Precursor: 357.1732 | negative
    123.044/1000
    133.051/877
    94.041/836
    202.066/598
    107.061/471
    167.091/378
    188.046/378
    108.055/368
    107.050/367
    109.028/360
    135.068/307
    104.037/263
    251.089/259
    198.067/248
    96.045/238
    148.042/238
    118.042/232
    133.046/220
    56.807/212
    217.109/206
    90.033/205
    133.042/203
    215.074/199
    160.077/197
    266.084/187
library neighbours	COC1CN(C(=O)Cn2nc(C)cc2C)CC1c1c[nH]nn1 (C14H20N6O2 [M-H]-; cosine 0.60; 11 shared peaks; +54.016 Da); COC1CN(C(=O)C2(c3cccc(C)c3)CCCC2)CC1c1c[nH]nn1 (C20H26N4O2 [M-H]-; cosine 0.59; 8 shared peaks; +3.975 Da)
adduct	[M-H]-
formula	C19H23FN4O2
precursor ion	C19H22FN4O2-
fragments	188.046 C9H6N3O2-, 167.091 C7H11N4O-, 133.051 C6H5N4-, 107.061 C6H7N2-, 94.041 C4H4N3-
groups	amide, methoxy, benzene ring, pyrrolidine, aryl fluoride
smiles	COC1CN(C(=O)C2(Cc3cccc(F)c3)CCC2)CC1c1c[nH]nn1
name	4-[(3S,4S)-1-{1-[(3-fluorophenyl)methyl]cyclobutanecarbonyl}-4-methoxypyrrolidin-3-yl]-1H-1,2,3-triazole
instrument	Bruker timsTOF Pro 2
collision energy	60 eV
ccs	194.3
